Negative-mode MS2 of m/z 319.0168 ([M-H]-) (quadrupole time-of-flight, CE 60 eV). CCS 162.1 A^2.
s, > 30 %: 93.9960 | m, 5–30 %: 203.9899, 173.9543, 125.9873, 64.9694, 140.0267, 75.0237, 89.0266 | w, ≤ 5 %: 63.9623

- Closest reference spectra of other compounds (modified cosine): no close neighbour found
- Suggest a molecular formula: C11H13ClN2O5S
- Assign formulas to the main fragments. 203.9899 C7H7ClNO2S-; 173.9543 C6H3ClO2S-; 93.9960 CH4NO2S-; 75.0237 C6H3-; 64.9694 HO2S-
- Name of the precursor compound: 3-(N-methyl-3-carbamoyl-5-chlorobenzenesulfonamido)propanoic acid
- Identify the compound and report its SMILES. CN(CCC(=O)O)S(=O)(=O)c1cc(Cl)cc(C(N)=O)c1
